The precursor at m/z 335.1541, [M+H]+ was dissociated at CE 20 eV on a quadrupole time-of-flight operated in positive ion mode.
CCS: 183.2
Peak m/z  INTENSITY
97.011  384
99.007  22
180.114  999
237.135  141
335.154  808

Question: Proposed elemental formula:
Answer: C16H22N4O2S
Question: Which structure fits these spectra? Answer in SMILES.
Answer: Cc1noc(C2CCN(CC(=O)N(C)Cc3cccs3)CC2)n1
